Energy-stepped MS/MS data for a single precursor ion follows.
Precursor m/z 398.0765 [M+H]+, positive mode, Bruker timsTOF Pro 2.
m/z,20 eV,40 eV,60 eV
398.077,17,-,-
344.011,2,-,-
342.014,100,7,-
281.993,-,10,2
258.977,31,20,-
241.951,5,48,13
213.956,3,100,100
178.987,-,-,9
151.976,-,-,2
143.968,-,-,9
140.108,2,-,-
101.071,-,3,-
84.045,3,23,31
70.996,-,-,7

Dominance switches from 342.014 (C13H13ClN3O2S2+) to 213.956 (C8H5ClNS2+) across the collision energy range.
1. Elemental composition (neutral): C17H20ClN3O2S2
2. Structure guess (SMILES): CC(C)(C)N1CC(NC(=O)Cc2csc(-c3ccc(Cl)s3)n2)CC1=O
